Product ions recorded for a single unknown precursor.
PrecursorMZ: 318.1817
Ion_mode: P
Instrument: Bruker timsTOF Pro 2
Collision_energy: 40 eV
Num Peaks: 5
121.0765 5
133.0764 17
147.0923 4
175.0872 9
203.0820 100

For [M+H]+ the neutral molecule weighs 318.1817 - 1.0073 = 317.1744.
Filtering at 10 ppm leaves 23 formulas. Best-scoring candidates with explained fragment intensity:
C17H23N3O3 +1.5 ppm, 100%
C14H27ClF3NO +3.5 ppm, 74%
C15H20FN7 -6.3 ppm, 19%
C10H20FN9O2 +6.4 ppm, 93%
C13H19N9O +10.0 ppm, 26%
Formula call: C17H23N3O3 | +1.5 ppm | RDBE 8
Main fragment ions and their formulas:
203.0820 C11H11N2O2+, loss of C6H13NO
175.0872 C10H11N2O+, loss of C7H13NO2
147.0923 C9H11N2+, loss of C8H13NO3
133.0764 C8H9N2+, loss of C9H15NO3
121.0765 C7H9N2+, loss of C10H15NO3
Pretty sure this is CN1CCC(=O)Nc2cc(C(=O)NCC3CCCC3O)ccc21 - formula checks out as C17H23N3O3.
